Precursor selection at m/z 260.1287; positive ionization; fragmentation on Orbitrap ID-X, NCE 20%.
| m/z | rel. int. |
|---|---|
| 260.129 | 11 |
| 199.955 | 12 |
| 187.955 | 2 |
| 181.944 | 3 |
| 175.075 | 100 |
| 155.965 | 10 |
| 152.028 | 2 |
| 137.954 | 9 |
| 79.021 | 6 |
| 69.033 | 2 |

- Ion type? [M+H-H2O]+
- What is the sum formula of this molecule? C15H19NO4
- MS2 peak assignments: 175.075 C11H11O2+
- Equivalents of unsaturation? 7
- Proposed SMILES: CC(CNC(=O)c1cccc(C2CCOC2)c1)C(=O)O
